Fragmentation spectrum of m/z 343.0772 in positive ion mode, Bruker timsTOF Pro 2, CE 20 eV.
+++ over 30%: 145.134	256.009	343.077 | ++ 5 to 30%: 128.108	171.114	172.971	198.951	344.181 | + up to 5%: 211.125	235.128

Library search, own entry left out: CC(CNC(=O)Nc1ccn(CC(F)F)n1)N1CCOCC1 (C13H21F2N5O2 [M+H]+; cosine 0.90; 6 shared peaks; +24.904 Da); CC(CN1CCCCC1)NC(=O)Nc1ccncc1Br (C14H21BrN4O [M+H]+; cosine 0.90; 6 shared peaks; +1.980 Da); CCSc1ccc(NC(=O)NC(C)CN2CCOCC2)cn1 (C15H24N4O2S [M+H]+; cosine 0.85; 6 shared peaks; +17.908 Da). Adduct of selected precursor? [M+H]+. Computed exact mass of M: 342.0691. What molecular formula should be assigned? C13H19BrN4O2. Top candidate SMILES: CC(CN1CCOCC1)NC(=O)Nc1ccncc1Br.
